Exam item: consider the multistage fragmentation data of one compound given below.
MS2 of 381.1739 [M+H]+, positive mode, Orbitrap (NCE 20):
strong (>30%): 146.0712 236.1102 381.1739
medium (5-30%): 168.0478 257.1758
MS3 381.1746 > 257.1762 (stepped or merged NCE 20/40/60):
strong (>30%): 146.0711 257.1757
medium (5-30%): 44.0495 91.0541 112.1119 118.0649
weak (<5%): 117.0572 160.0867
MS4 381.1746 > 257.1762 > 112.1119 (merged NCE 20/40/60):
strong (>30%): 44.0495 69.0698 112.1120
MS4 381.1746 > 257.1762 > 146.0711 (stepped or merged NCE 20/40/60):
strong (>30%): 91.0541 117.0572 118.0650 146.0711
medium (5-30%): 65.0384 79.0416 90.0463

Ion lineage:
C21H25N4OS+ -(C6H4OS)-> C15H21N4+ -(C8H7N3)-> C7H14N+
C21H25N4OS+ -(C6H4OS)-> C15H21N4+ -(C7H13N)-> C8H8N3+
FORMULA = C21H24N4OS
SMILES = O=C(Cc1cccs1)N(CCn1ccc(-c2ccncc2)n1)C1CCCC1
